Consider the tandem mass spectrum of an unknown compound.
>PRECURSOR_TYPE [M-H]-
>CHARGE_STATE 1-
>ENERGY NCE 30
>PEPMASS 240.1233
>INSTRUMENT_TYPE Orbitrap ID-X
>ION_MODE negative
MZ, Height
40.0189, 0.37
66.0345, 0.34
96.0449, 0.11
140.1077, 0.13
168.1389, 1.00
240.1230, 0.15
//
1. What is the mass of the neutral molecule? 241.1314
2. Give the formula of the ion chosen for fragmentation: C12H18NO4-
3. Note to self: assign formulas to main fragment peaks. 168.1389 C10H18NO-, 140.1077 C8H14NO-, 96.0449 C5H6NO-, 66.0345 C4H4N-, 40.0189 C2H2N-
4. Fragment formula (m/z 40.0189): C2H2N-
5. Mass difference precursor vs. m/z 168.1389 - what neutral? C2O3
6. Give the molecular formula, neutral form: C12H19NO4
7. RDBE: 4
8. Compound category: Organic acids and derivatives > Carboxylic acids and derivatives > Amino acids, peptides, and analogues
9. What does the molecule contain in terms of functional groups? carboxylic acid, amide, ketone, pyrrolidine
10. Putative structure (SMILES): CCC(C)(C)C(=O)C(=O)N1CCCC1C(=O)O
